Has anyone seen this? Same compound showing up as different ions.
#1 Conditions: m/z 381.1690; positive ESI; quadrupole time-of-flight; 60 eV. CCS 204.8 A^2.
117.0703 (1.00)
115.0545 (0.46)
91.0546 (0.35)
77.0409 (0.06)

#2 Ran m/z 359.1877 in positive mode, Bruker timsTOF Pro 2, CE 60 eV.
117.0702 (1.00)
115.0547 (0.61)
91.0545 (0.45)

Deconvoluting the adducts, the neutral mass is 358.1798 from 381.1690 as [M+Na]+, 358.1804 from 359.1877 as [M+H]+.
MolecularFormula: C22H22N4O. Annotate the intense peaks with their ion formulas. from the [M+H]+ precursor, 117.0702 C9H9+, 115.0547 C9H7+, 91.0545 C7H7+. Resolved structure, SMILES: C=Cc1ccc(Cn2c(=O)n3nc(CC(C)C)nc3c3ccccc32)cc1.
